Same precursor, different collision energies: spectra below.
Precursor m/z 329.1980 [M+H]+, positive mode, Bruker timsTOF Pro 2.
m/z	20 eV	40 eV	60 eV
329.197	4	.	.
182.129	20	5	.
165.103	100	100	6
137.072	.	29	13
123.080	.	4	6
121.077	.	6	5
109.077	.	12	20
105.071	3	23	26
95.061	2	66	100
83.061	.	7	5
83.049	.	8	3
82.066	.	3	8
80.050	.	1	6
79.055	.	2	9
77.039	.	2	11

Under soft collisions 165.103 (C9H13N2O+) leads; under hard collisions 95.061 (C5H7N2+) leads.
Formula	C18H24N4O2
Smiles	Cc1cccc(CNC(=O)NC2CCCOC2c2cnn(C)c2)c1
